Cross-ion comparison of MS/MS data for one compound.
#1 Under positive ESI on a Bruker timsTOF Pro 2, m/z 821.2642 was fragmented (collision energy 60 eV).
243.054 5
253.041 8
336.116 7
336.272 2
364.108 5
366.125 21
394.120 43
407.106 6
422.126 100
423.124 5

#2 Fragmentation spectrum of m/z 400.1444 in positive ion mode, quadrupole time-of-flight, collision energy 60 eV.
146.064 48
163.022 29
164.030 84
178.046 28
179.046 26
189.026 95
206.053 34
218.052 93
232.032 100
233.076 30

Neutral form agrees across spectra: 399.1375 from 821.2642 as [2M+Na]+; 399.1371 from 400.1444 as [M+H]+.
Question: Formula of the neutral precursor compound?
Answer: C19H21N5O3S
Question: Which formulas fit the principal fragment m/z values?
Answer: from the [2M+Na]+ precursor, 422.126 C19H21N5NaO3S+; 253.041 C12H10N2NaOS+
Question: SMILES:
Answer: COc1ccc(C)cc1-c1csc(NC(=O)c2cn(CC3(C)COC3)nn2)n1
